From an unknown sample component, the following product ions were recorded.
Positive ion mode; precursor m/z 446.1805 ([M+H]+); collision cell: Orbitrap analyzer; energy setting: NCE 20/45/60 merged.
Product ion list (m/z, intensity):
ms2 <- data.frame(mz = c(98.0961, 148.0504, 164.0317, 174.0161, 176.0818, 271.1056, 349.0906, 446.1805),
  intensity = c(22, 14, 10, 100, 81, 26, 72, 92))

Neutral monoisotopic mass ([M+H]+): 446.1805 - 1.0073 = 445.1732 Da
Accurate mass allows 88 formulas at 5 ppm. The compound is C22H22F3N5O2 (+1.5 ppm, 13 rings plus double bonds).
Going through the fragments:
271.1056 C13H14F3N2O+, loss of C9H9N3O
176.0818 C9H10N3O+, loss of C13H13F3N2O
174.0161 C7H3F3NO+, loss of C15H20N4O
148.0504 C7H6N3O+, loss of C15H17F3N2O
98.0961 C6H12N+, loss of C16H11F3N4O2
Pieces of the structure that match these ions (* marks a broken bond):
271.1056 *CC1CCN(C(=O)c2ccc(C(F)(F)F)nc2)CC1
176.0818 *Oc1ccc2nc(C3CC3)cn2n1
174.0161 *C(=O)c1ccc(C(F)(F)F)nc1
148.0504 *COc1ccc2nc(*)cn2n1
Identified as O=C(c1ccc(C(F)(F)F)nc1)N1CCC(COc2ccc3nc(C4CC4)cn3n2)CC1 (molecular formula C22H22F3N5O2).
